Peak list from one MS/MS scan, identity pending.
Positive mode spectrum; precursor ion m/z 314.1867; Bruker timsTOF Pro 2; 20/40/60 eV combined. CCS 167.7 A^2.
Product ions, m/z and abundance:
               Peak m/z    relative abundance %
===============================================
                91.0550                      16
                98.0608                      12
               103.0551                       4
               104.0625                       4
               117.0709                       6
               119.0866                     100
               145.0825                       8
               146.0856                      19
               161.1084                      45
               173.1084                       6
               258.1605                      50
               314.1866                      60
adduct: [M+H-H2O]+
neutral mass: 331.1896
fragments: 258.1605 C15H20N3O+; 161.1084 C10H13N2+; 146.0856 C9H10N2+; 119.0866 C9H11+; 91.0550 C7H7+
formula: C18H25N3O3
smiles: CCN(CC(=O)O)C1CC(NC(=O)C2Cc3ccccc3CN2)C1
name: 2-{ethyl[3-(1,2,3,4-tetrahydroisoquinoline-3-amido)cyclobutyl]amino}acetic acid
